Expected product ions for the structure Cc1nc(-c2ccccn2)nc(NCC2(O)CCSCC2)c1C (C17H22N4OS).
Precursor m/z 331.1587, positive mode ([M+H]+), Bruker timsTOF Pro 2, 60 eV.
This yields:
1) 77.039 0.680
2) 79.055 0.680
3) 85.011 0.389
4) 105.045 1.000
5) 143.062 0.459
6) 201.114 0.496
7) 211.099 0.497
8) 251.131 0.441
Ion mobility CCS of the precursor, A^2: 183.0
